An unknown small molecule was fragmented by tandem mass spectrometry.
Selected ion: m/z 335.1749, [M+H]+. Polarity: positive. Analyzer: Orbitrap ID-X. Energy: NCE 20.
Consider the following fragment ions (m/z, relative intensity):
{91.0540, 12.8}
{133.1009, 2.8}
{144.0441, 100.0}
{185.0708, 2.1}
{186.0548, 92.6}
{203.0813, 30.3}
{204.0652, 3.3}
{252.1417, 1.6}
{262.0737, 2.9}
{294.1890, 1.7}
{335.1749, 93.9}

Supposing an [M+H]+ ion, M works out to 335.1749 - 1.0073 = 334.1676 Da.
There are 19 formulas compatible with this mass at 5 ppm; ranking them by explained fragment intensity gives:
C21H22N2O2 -1.5 ppm, 97%
C18H23FN2O3 -4.9 ppm, 97%
C13H24ClFN6O -2.4 ppm, 55%
C8H21F3N8O3 -3.7 ppm, 52%
Rather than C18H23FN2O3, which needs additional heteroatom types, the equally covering C21H22N2O2 is selected (-1.5 ppm, RDBE 12).
Top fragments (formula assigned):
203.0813 C11H11N2O2+, loss of C10H12
186.0548 C11H8NO2+, loss of C10H15N
144.0441 C9H6NO+, loss of C12H17NO
91.0540 C7H7+, loss of C14H16N2O2; benzyl/tropylium
Bond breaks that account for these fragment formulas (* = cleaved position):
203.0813 *NC(=O)c1c(-c2ccccc2)noc1C
186.0548 *C(=O)c1c(-c2ccccc2)noc1C
144.0441 *c1onc(-c2ccccc2)c1*
91.0540 *Cc1ccccc1
Compound: 5-methyl-3-phenyl-N-(4-phenylbutan-2-yl)-1,2-oxazole-4-carboxamide. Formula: C21H22N2O2. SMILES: Cc1onc(-c2ccccc2)c1C(=O)NC(C)CCc1ccccc1.
